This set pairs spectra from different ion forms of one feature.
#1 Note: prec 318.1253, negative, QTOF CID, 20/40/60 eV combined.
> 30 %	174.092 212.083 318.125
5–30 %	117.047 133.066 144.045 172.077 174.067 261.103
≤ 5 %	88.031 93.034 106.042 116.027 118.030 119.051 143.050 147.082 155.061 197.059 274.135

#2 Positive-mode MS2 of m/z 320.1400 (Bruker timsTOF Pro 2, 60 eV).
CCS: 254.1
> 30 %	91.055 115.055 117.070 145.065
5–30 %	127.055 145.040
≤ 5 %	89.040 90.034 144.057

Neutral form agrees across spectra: 319.1326 from 318.1253 as [M-H]-; 319.1327 from 320.1400 as [M+H]+.
formula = C19H17N3O2
fragments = from the [M+H]+ precursor, 145.065 C10H9O+, 145.040 C8H5N2O+, 117.070 C9H9+, 115.055 C9H7+, 91.055 C7H7+
smiles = CC(c1cc2ccccc2o1)N(C)C(=O)c1n[nH]c2ccccc12
